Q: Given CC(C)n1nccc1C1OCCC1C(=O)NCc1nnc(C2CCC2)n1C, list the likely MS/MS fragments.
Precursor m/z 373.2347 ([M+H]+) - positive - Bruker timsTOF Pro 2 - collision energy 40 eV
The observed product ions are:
97.0291 (0.04)[C5H5O2+] 119.0614 (0.05)[C7H7N2+] 121.0769 (0.05)[C7H9N2+] 122.0720 (0.29)[C6H8N3+] 138.1031 (0.06)[C7H12N3+] 139.0988 (0.07)[C6H11N4+] 147.0562 (0.06)[C8H7N2O+] 150.1031 (0.70)[C8H12N3+] 165.0752 (0.44) 167.1298 (0.54)[C8H15N4+] 193.1092 (1.00)[C9H13N4O+] 331.1878 (0.06)[C16H23N6O2+]
Collision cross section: 188.4
